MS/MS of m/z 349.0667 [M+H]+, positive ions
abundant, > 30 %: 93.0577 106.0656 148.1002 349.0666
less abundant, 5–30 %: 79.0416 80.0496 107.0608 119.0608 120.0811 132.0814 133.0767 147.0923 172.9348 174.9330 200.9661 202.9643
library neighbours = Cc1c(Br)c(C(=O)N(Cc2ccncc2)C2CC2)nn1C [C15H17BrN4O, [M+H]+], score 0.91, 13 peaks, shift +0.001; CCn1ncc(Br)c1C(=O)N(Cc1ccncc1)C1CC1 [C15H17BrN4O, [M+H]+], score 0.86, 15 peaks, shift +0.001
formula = C15H17BrN4O
fragments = 200.9661 C6H6BrN2O+, 172.9348 C4H2BrN2O+, 148.1002 C9H12N2+, 147.0923 C9H11N2+, 133.0767 C8H9N2+, 119.0608 C7H7N2+, 107.0608 C6H7N2+, 93.0577 C6H7N+
rdbe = 9
groups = amide, pyridine, pyrazole, aryl bromide
smiles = CCn1cc(Br)c(C(=O)N(Cc2ccncc2)C2CC2)n1
instrument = Bruker timsTOF Pro 2
collision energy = stepped 20/40/60 eV
ccs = 175.9
